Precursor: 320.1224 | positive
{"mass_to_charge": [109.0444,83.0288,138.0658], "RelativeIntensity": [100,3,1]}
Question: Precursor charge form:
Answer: [M+H]+
Question: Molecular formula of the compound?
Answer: C16H18FN3OS
Question: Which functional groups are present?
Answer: thioether; benzene ring; pyrimidine; aryl fluoride
Question: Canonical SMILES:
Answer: C1CN(c2nc(C)cc(=O)n2Cc2cccc(F)c2)CCS1
Question: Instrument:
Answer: Orbitrap ID-X
Question: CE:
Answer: NCE 60
